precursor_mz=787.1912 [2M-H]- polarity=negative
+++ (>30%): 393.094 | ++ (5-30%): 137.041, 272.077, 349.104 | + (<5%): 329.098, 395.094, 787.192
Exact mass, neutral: 394.0999. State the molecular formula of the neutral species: C18H19FN2O5S. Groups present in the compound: carboxylic acid; sulfonamide; benzene ring; pyridine; morpholine; aryl fluoride. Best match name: 5-{[2-(3-fluorophenyl)-5,5-dimethylmorpholin-4-yl]sulfonyl}pyridine-3-carboxylic acid. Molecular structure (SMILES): c1ncc(C(=O)O)cc1S(=O)(=O)N1CC(c2cccc(F)c2)OCC1(C)C. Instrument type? Bruker timsTOF Pro 2. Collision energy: 20/40/60 eV combined. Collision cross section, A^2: 258.5.
